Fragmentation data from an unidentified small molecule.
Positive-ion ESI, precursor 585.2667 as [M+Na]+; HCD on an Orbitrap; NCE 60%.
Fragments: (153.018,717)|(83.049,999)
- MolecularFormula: C30H42O10
- Enter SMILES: CCCC(=O)OC1C(C)CC2(OC(C)=O)C(=O)C3(C)C4CC(C)(C)C(OC(C)=O)C4C(=O)C3(C)C(OC(C)=O)C12
